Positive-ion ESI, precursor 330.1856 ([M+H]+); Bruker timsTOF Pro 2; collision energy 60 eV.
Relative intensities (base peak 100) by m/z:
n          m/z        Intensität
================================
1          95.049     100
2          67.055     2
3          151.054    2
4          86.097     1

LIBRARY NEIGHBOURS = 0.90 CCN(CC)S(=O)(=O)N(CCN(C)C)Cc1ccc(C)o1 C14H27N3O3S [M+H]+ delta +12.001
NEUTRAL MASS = 329.1773
CANDIDATE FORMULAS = C15H27N3O3S (+3.1 ppm), C13H24FN7S (-4.5 ppm), C15H27F4NS (-5.2 ppm); 31 CHNOPSFCl formulas within 10 ppm
FORMULA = C15H27N3O3S
PRECURSOR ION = C15H28N3O3S+
GROUPS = tertiary amine; sulfonamide; piperidine; furan
SMILES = Cc1ccc(CN(CCN(C)C)S(=O)(=O)N2CCCCC2)o1
